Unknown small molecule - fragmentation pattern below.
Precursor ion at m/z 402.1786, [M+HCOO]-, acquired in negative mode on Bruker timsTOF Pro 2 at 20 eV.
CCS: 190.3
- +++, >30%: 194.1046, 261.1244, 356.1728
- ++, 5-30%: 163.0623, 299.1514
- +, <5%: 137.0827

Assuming [M+HCOO]-, what neutral mass results? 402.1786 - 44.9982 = 357.1804 Da.
Candidates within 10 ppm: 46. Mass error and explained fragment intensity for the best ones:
C18H23N5O3 +0.9 ppm, 100%
C14H28FNO8 +1.4 ppm, 100%
C17H27NO7 +4.6 ppm, 100%
C16H20FN9 -6.1 ppm, 100%
C18H23F4N3 -6.8 ppm, 100%
Spectrum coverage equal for C18H23N5O3 and C17H27NO7. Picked C18H23N5O3, +0.9 ppm, RDBE 10.
Fragment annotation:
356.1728 C18H22N5O3-, loss of formic acid from the adduct (CH2O2)
299.1514 C16H19N4O2-, loss of C3H5NO3
261.1244 C14H17N2O3-, loss of C5H7N3O2
194.1046 C8H12N5O-, loss of C11H12O4
163.0623 C7H7N4O-, loss of C12H17NO4
Matched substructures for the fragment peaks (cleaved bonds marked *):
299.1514 *C1Cn2c(C)nnc2CN1C(=O)CCc1ccccc1OC
194.1046 *N1Cc2nnc(C)n2CC1C(=O)NC
Answer: C18H23N5O3, CNC(=O)C1Cn2c(C)nnc2CN1C(=O)CCc1ccccc1OC
